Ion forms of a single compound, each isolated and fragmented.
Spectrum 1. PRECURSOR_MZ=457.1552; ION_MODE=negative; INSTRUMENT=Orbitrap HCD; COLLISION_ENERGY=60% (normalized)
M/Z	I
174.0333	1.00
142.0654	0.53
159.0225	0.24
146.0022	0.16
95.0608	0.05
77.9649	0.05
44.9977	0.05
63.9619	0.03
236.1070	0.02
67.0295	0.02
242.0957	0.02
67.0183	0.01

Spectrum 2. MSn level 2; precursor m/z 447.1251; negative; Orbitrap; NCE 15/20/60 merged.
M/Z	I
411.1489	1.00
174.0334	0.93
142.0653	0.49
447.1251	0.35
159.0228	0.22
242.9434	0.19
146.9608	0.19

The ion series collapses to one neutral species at 412.1570 from 457.1552 as [M+HCOO]-, 412.1557 from 447.1251 as [M+Cl]-.
Question: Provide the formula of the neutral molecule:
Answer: C21H24N4O3S
Question: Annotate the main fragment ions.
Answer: from the [M+HCOO]- precursor, 95.0608 C5H7N2-; 77.9649 NO2S-; 63.9619 O2S-
Question: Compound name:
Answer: 1-[(1-ETHYL-1H-IMIDAZOL-4-YL)SULFONYL]-N-(NAPHTHALEN-1-YL)PIPERIDINE-4-CARBOXAMIDE
Question: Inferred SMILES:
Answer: CCn1cnc(S(=O)(=O)N2CCC(C(=O)Nc3cccc4ccccc34)CC2)c1
